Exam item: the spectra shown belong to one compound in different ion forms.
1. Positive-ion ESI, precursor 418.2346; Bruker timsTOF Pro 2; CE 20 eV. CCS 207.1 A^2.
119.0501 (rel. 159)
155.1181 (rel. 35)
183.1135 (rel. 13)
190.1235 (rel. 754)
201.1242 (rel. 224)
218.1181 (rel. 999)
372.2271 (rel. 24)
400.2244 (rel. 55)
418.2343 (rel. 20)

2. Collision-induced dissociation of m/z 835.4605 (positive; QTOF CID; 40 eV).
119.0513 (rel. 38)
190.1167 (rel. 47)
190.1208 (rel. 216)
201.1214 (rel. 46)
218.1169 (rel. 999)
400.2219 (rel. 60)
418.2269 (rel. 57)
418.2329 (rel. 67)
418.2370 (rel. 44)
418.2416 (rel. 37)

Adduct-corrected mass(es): 417.2273 from 418.2346 as [M+H]+; 417.2266 from 835.4605 as [2M+H]+.
Q: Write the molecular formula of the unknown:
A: C22H31N3O5
Q: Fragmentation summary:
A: from the [2M+H]+ precursor, 418.2329 C22H32N3O5+; 400.2219 C22H30N3O4+; 218.1169 C13H16NO2+; 201.1214 C9H17N2O3+; 190.1208 C12H16NO+
Q: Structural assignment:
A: Cc1ccc(C(=O)NC(C(=O)NC2CCN(C(C(=O)O)C(C)C)C2=O)C(C)C)cc1
